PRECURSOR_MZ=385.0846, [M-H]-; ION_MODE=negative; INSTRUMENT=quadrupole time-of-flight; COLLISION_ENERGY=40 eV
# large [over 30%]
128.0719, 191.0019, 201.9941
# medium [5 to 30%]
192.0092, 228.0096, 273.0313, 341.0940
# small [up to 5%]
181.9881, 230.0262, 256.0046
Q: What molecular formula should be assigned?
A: C17H17F3N2O3S
Q: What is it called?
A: 3-methyl-1-{3-[5-(trifluoromethyl)-1,3-benzothiazol-2-yl]propanoyl}pyrrolidine-3-carboxylic acid
Q: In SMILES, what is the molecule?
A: CC1(C(=O)O)CCN(C(=O)CCc2nc3cc(C(F)(F)F)ccc3s2)C1
